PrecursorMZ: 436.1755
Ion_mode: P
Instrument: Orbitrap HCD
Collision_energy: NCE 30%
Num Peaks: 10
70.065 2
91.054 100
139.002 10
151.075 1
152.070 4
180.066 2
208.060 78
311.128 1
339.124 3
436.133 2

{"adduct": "[M+H]+", "formula": "C25H25NO6", "fragments": "208.060 C10H10NO4+; 139.002 C6H3O4+; 91.054 C7H7+", "rdbe": "14", "smiles": "c1cc(C2CCCN2C(=O)c2cc(=O)c(OCc3ccccc3)co2)c(OC)cc1OC"}
